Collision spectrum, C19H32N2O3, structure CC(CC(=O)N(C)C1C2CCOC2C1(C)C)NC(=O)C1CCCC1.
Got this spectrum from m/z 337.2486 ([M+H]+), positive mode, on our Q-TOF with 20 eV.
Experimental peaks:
86.0601	3
125.0966	4
140.1077	10
156.1391	40
182.1185	100
224.1657	3
337.2491	18
Collision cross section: 188.3
